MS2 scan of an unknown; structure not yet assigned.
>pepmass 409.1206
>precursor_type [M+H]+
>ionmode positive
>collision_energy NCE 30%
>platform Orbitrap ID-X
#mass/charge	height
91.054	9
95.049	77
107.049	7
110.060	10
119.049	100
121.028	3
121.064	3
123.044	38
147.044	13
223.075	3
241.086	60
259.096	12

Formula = C22H20N2O4S
Smiles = O=C(NC(=S)Nc1ccccc1O)c1ccccc1OCCOc1ccccc1
